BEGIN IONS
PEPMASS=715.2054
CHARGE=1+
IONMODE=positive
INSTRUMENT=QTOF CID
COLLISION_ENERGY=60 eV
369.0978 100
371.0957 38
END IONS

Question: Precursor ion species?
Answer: [2M+Na]+
Question: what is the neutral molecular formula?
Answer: C18H19ClN2O3
